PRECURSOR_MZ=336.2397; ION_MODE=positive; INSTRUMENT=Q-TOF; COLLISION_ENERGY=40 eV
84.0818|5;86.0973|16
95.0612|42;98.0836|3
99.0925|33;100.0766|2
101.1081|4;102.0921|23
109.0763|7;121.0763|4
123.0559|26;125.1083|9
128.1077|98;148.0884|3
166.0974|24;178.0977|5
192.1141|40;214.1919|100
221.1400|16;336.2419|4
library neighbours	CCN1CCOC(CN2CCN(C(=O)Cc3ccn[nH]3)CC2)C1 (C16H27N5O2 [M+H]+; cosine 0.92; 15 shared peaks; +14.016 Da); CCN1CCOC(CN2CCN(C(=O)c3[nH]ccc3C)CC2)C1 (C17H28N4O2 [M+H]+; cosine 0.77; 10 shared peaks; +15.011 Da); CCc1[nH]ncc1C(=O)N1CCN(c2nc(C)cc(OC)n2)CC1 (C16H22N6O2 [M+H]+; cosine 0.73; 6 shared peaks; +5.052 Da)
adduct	[M+H]+
formula	C17H29N5O2
precursor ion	C17H30N5O2+
smiles	CCN1CCOC(CN2CCN(C(=O)Cc3cc(C)[nH]n3)CC2)C1
name	1-{4-[(4-ethylmorpholin-2-yl)methyl]piperazin-1-yl}-2-(5-methyl-1H-pyrazol-3-yl)ethan-1-one
